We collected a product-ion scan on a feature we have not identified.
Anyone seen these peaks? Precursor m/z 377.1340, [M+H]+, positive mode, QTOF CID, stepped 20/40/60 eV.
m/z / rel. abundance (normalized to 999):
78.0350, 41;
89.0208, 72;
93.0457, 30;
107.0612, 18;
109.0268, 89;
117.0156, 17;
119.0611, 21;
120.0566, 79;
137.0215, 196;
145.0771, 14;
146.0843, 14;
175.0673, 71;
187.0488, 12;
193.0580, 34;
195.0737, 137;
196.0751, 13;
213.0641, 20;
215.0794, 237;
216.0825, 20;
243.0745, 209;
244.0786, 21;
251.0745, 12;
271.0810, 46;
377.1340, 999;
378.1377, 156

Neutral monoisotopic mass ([M+H]+): 377.1340 - 1.0073 = 376.1267 Da
129 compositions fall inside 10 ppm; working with C17H15F3N6O (+2.1 ppm; RDBE 12).
Main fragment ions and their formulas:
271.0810 C11H10F3N4O+, loss of C6H6N2
215.0794 C10H10F3N2+, loss of C7H6N4O
193.0580 C7H8F3N2O+, loss of C10H8N4
109.0268 C4H4F3+, loss of C13H12N6O
89.0208 C4H3F2+, loss of C13H13FN6O
Observed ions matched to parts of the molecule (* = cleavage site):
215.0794 *C1(C(F)(F)F)CCN(c2ccccn2)C1
Assigned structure Cc1cnc(-c2noc(C3(C(F)(F)F)CCN(c4ccccn4)C3)n2)nc1; molecular formula C17H15F3N6O.
